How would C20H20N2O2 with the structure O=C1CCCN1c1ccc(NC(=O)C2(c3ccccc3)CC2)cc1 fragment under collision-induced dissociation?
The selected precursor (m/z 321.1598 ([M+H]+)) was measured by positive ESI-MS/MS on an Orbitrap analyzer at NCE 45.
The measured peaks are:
strong (>30%): 117.0697 [C9H9+] 175.0865 [C10H11N2O+]
medium (5-30%): 91.0540 [C7H7+] 115.0540 [C9H7+] 176.0943 [C10H12N2O+] 215.1181 [C13H15N2O+] 225.1023 [C14H13N2O+] 243.1128 [C14H15N2O2+] 292.1208 [C18H16N2O2+] 293.1649 [C19H21N2O+]
weak (<5%): 177.1022 [C10H13N2O+] 321.1588 [C20H21N2O2+]
